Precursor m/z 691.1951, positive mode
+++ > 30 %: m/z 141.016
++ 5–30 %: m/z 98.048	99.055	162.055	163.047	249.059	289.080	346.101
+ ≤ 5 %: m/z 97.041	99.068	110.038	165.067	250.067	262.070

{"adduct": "[2M+H]+", "neutral_mass": "345.0925", "formula": "C17H13F2N3O3", "fragments": "99.055 C4H7N2O+", "smiles": "Cc1noc(COc2ccc(NC(=O)c3ccc(F)c(F)c3)cc2)n1", "instrument": "Bruker timsTOF Pro 2", "collision_energy": "60 eV", "ccs": "241.8"}
